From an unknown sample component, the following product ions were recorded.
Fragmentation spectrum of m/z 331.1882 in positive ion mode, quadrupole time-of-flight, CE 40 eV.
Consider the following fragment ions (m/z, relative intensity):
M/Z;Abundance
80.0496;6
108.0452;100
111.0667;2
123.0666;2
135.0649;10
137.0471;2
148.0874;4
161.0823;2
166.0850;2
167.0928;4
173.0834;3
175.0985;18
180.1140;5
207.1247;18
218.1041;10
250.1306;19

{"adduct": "[M+H]+", "neutral_mass": "330.1804", "precursor_ion": "C16H23N6O2+", "fragments": "250.1306 C11H16N5O2+, 218.1041 C10H12N5O+, 207.1247 C10H15N4O+, 175.0985 C9H11N4+, 108.0452 C6H6NO+", "formula": "C16H22N6O2", "rdbe": "9", "groups": "amide, methoxy, aniline nitrogen, pyrrolidine, pyrimidine", "smiles": "COC1CC(CNC(=O)c2cccn2C)N(c2cc(N)ncn2)C1"}
